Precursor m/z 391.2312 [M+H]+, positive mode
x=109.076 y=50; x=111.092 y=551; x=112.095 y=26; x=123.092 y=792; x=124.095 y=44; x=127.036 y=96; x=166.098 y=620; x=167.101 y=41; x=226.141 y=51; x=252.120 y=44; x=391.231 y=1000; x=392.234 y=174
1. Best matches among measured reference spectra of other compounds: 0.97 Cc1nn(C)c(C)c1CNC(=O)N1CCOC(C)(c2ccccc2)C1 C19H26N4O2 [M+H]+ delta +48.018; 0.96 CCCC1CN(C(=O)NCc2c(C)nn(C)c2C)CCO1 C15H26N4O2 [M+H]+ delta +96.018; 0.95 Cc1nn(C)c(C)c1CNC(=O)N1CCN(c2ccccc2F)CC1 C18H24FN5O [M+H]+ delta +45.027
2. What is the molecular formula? C21H28F2N4O
3. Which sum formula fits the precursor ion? C21H29F2N4O+
4. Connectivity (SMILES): Cc1nn(C)c(C)c1CNC(=O)N1CCC(CCc2ccc(F)cc2F)CC1
5. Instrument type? Bruker timsTOF Pro 2
6. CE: 20/40/60 eV combined
7. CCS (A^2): 198.0
